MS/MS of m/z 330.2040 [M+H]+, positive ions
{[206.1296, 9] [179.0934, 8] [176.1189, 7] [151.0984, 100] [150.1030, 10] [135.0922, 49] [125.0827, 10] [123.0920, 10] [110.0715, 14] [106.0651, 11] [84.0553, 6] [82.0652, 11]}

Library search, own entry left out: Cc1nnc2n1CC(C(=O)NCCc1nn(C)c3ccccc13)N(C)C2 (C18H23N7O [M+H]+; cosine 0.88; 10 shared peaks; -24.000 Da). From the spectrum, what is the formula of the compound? C16H23N7O. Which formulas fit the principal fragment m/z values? 151.0984 C7H11N4+, 150.1030 C8H12N3+, 135.0922 C8H11N2+, 125.0827 C5H9N4+, 123.0920 C7H11N2+, 110.0715 C5H8N3+, 106.0651 C7H8N+, 82.0652 C5H8N+. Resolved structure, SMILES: Cc1nnc2n1CC(C(=O)NCc1cccc(N(C)C)n1)N(C)C2. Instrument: Bruker timsTOF Pro 2. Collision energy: 40 eV. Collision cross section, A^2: 166.5.
